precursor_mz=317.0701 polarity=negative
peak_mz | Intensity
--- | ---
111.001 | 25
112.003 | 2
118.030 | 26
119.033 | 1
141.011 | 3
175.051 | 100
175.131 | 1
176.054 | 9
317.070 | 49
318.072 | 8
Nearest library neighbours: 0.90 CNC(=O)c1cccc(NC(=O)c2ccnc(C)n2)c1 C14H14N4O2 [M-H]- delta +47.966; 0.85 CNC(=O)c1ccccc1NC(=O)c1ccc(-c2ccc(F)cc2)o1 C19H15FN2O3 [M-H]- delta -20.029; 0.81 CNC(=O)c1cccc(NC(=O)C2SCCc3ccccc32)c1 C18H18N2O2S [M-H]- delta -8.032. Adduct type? [M-H]-. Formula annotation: C16H15ClN2O3. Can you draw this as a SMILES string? c1cc(Cl)cc(C(=O)Nc2cccc(C(=O)NC)c2)c1OC. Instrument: Bruker timsTOF Pro 2. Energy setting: stepped 20/40/60 eV. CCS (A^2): 178.6.
